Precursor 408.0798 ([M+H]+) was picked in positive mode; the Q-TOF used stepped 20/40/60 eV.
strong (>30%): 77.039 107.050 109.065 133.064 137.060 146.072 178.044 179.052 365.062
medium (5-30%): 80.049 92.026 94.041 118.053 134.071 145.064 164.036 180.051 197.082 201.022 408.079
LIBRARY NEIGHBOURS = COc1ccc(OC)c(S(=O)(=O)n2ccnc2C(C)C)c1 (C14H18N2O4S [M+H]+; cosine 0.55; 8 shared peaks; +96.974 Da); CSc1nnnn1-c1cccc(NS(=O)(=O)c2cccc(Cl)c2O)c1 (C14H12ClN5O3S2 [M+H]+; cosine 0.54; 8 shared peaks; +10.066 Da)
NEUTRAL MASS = 407.0722
FORMULA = C16H17N5O4S2
FRAGMENTS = 137.060 C8H9O2+, 109.065 C7H9O+, 107.050 C7H7O+, 77.039 C6H5+
SMILES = COc1ccc(OC)c(S(=O)(=O)Nc2cccc(-n3nnnc3SC)c2)c1
